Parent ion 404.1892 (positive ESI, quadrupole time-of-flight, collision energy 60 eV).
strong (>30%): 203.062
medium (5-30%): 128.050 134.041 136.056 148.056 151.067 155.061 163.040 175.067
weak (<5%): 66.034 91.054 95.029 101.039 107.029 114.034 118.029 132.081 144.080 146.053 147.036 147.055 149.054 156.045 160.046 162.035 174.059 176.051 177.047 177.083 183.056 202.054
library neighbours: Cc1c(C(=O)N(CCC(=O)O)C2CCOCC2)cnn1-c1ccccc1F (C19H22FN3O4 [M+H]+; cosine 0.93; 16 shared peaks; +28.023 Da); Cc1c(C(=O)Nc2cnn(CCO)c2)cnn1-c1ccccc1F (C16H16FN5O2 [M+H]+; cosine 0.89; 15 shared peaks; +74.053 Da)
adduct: [M+H]+
formula: C23H22FN5O
smiles: Cc1ccc(-n2nc(C)c(NC(=O)c3cnn(-c4ccccc4F)c3C)c2C)cc1
